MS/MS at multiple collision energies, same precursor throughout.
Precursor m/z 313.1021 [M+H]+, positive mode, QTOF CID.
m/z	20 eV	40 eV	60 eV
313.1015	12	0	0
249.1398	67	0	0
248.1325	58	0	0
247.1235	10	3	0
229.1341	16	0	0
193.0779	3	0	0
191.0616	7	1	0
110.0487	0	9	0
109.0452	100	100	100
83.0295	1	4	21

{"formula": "C14H17FN2O3S", "smiles": "CC(C)(C)c1nnc(CS(=O)(=O)Cc2ccc(F)cc2)o1"}
